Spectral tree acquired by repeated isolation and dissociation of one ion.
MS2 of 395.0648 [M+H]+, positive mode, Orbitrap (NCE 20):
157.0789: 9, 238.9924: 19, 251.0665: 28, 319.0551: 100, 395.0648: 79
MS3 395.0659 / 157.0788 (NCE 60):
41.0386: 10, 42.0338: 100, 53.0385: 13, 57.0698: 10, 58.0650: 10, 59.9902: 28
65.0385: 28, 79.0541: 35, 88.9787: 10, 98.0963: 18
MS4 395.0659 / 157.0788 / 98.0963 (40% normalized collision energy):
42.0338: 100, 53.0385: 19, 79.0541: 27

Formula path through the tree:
C18H20ClN2O2S2+, minus C11H7ClO2S gives C7H13N2S+, minus CHNS gives C6H12N+
formula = C18H19ClN2O2S2
smiles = CC1(C)CC2(CC(c3cccs3)c3cc(Cl)c(O)cc3O2)NC(=S)N1
